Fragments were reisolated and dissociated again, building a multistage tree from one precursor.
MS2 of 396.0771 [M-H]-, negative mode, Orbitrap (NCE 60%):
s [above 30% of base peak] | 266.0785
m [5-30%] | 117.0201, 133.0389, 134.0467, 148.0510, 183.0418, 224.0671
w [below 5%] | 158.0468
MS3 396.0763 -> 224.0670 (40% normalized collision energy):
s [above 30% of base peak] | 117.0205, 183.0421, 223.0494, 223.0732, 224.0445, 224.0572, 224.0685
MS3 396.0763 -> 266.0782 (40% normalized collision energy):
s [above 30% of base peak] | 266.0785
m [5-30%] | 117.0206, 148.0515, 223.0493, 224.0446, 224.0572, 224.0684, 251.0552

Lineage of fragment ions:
C18H12ClFN7O- -(C6H4ClF)-> C12H8N7O-
{"formula": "C18H13ClFN7O", "name": "TM-N1324", "smiles": "Cc1nn(-c2ncnc3nc[nH]c23)c2c1C(c1ccc(F)cc1Cl)CC(=O)N2"}
